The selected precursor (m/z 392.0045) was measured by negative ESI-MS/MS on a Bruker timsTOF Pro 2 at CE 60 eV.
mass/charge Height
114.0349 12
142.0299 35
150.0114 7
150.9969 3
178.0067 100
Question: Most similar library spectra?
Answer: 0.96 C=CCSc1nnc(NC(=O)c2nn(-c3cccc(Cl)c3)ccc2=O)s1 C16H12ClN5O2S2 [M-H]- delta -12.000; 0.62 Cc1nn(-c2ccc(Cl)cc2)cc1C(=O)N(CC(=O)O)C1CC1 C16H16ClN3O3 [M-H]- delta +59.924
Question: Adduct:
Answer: [M-H]-
Question: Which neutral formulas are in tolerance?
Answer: C11H17ClFNO7S2 (-0.3 ppm), C15H12ClN5O2S2 (-0.8 ppm), C15H6F3N5O3S (-6.5 ppm), C14H13ClFNO7S (+8.3 ppm), C10H3F4N7O6 (+9.4 ppm); 205 CHNOPSFCl formulas within 10 ppm
Question: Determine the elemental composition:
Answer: C15H12ClN5O2S2
Question: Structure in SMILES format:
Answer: CCSc1nnc(NC(=O)c2nn(-c3cccc(Cl)c3)ccc2=O)s1
